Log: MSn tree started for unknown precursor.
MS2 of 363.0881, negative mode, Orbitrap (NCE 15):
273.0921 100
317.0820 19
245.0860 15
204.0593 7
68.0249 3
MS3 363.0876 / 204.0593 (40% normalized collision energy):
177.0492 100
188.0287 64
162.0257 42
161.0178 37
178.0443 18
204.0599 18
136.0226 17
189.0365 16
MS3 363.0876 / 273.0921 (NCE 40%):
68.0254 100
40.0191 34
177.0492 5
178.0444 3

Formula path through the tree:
C14H15N6O4S-, minus C4H5N3O4 gives C10H10N3S-
C14H15N6O4S-, minus C2H2O4 gives C12H13N6S-
1. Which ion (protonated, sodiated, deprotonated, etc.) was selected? [M+HCOO]-
2. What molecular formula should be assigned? C13H14N6O2S
3. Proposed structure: CCc1cc2c(NCCn3cc(C(=O)O)nn3)ncnc2s1
